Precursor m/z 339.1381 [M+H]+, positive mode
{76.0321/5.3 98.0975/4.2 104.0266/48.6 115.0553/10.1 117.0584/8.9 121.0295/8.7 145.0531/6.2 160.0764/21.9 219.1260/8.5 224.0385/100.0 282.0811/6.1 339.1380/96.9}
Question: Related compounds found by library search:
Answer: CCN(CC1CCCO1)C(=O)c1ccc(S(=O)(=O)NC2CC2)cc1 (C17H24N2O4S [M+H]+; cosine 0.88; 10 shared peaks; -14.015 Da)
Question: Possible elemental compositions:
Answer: C24H18O2 (+0.4 ppm), C9H19F5N6S (-1.1 ppm), C16H22N2O4S (+2.4 ppm); 68 CHNOPSFCl formulas within 10 ppm
Question: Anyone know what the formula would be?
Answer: C16H22N2O4S
Question: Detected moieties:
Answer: amide, sulfonamide, benzene ring
Question: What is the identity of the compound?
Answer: N-cyclopropyl-4-(2-methyl-1,4-oxazepane-4-carbonyl)benzene-1-sulfonamide
Question: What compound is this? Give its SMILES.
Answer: C1(C)CN(C(=O)c2ccc(S(=O)(=O)NC3CC3)cc2)CCCO1
Question: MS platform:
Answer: Bruker timsTOF Pro 2
Question: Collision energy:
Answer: 20/40/60 eV combined
Question: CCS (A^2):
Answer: 184.1
